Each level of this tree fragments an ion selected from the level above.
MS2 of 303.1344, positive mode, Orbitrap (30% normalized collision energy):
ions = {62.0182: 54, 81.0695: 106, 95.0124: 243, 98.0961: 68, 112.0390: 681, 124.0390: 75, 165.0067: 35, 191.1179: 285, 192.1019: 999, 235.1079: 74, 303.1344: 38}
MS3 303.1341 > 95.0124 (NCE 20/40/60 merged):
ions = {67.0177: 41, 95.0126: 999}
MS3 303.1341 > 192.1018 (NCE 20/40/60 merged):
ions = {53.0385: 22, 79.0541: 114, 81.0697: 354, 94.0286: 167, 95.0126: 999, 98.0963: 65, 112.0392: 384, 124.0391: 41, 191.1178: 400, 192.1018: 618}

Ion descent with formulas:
C16H19N2O4+ -(C11H16N2O2)-> C5H3O2+
C16H19N2O4+ -(C5H5NO2)-> C11H14NO2+
Question: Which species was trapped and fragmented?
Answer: [M+H]+
Question: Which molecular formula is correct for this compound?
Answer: C16H18N2O4
Question: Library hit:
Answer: N-[2-(2-furoylamino)cyclohexyl]-2-furamide
Question: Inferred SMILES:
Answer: C1CCCC(NC(=O)c2ccco2)C1NC(=O)c1ccco1
